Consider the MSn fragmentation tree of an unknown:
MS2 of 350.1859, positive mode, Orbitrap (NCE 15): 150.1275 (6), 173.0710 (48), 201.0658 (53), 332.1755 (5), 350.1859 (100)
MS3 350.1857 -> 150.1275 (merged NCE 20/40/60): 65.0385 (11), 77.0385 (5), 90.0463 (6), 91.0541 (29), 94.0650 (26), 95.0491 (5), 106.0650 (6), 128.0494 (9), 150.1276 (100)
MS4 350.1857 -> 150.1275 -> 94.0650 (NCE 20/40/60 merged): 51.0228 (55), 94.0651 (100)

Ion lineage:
C21H24N3O2+ -(C11H8N2O2)-> C10H16N+ -(C4H8)-> C6H8N+
Adduct	[M+H]+
Formula	C21H23N3O2
Smiles	CCCCc1ccc(NC(=O)Cc2nn(C)c(=O)c3ccccc23)cc1
